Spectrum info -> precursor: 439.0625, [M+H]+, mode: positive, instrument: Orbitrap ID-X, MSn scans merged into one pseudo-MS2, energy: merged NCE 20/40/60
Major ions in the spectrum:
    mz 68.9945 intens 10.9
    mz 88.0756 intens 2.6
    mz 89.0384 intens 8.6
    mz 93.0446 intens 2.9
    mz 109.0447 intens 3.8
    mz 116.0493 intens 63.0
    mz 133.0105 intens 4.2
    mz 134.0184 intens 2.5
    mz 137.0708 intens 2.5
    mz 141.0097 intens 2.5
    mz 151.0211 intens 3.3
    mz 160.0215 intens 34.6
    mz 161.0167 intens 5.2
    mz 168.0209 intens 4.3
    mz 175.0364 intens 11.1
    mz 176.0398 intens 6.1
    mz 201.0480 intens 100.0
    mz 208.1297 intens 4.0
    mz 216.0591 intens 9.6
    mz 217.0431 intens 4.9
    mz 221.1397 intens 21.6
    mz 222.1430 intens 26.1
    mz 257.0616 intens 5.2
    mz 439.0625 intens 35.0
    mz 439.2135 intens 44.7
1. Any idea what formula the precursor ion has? C21H16ClN4O3S+
2. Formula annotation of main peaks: 216.0591 C11H10N3S+, 168.0209 C8H7ClNO+, 160.0215 C9H6NS+, 116.0493 C8H6N+, 89.0384 C7H5+
3. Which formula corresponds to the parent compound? C21H15ClN4O3S
4. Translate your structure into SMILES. Cc1nc(-c2ccc(-c3noc(CN4C(=O)COc5ccc(Cl)cc54)n3)cc2)cs1
